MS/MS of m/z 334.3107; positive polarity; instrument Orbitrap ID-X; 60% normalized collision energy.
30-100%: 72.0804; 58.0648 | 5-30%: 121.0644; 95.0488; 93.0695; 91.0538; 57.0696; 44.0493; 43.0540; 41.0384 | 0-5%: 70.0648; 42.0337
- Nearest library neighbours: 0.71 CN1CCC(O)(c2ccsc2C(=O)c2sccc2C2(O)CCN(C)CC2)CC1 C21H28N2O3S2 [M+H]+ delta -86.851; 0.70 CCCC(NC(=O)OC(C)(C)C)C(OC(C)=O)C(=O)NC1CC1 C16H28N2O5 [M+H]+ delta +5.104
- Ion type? [M]+
- Which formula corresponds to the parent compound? C22H40NO+
- What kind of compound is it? Benzenoids / Phenol ethers
- Name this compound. Domiphen
- What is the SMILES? CCCCCCCCCCCC[N+](C)(C)CCOc1ccccc1
